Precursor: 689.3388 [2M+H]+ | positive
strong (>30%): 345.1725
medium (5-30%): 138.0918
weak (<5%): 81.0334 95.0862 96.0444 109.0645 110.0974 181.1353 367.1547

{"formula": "C18H21FN4O2", "precursor_ion": "C36H43F2N8O4+", "fragments": "345.1725 C18H22FN4O2+, 138.0918 C8H12NO+, 95.0862 C7H11+", "groups": "urea, benzene ring, piperidine, pyrrolidine, aryl fluoride", "smiles": "CC(NC(=O)N1CC2C(C1)C2(C)C)c1nc(-c2cccc(F)c2)no1", "name": "N-{1-[3-(3-fluorophenyl)-1,2,4-oxadiazol-5-yl]ethyl}-6,6-dimethyl-3-azabicyclo[3.1.0]hexane-3-carboxamide", "instrument": "Bruker timsTOF Pro 2", "collision_energy": "20/40/60 eV combined", "ccs": "255.7"}
